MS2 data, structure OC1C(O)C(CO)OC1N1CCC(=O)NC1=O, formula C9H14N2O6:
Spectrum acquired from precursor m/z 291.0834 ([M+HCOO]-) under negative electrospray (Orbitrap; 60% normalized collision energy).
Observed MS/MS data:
41.998 999 CNO-
44.998 623
59.013 97 C2H3O2-
70.029 70 C3H4NO-
71.013 32 C3H3O2-
84.009 230 C3H2NO2-
84.045 26 C4H6NO-
110.024 30 C5H4NO2-
112.040 103 C5H6NO2-
113.035 34 C4H5N2O2-
116.995 31
